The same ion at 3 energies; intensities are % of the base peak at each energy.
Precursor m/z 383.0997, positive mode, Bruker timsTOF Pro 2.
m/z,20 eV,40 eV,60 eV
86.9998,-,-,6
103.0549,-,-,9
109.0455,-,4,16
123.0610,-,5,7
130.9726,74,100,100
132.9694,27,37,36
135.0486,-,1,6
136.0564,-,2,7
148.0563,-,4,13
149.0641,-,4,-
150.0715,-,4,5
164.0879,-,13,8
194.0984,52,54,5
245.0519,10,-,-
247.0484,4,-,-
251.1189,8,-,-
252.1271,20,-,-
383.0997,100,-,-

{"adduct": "[M+H]+", "formula": "C18H20ClFN2O2S", "smiles": "CN(Cc1ccc(Cl)s1)C(=O)CN1CCOC(c2ccc(F)cc2)C1", "name": "N-[(5-chlorothiophen-2-yl)methyl]-2-[2-(4-fluorophenyl)morpholin-4-yl]-N-methylacetamide"}
